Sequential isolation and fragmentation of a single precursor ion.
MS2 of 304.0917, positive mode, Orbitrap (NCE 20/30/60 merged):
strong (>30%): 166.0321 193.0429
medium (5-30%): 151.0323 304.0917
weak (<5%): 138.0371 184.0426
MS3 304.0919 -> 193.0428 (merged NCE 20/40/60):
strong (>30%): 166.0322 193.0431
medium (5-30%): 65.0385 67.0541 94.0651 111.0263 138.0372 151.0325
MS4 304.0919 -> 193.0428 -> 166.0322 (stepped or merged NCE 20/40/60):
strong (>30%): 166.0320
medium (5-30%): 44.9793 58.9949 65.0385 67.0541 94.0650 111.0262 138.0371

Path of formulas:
C15H15FN3OS+ -(C6H6FN)-> C9H9N2OS+ -(CHN)-> C8H8NOS+
Q: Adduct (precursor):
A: [M+H]+
Q: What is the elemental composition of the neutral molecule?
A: C15H14FN3OS
Q: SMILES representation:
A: Cc1sc2nc(CNc3ccc(F)cc3)[nH]c(=O)c2c1C
